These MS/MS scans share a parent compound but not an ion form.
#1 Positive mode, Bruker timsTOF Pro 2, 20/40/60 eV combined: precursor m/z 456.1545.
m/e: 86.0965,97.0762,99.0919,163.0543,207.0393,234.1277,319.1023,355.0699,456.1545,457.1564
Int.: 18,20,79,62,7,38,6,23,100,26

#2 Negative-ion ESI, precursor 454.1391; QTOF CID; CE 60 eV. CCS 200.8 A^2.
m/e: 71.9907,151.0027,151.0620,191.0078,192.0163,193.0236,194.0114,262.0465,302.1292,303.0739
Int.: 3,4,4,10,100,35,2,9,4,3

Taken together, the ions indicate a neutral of 455.1472 from 456.1545 as [M+H]+; 455.1464 from 454.1391 as [M-H]-.
Formula: C19H26FN5O3S2. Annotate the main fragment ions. from the [M+H]+ precursor, 355.0699 C14H16FN4O2S2+; 207.0393 C10H8FN2S+; 99.0919 C5H11N2+; 97.0762 C5H9N2+; 86.0965 C5H12N+. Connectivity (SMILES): CCN(CC)S(=O)(=O)N1CCN(CC(=O)Nc2nc(-c3ccc(F)cc3)cs2)CC1.
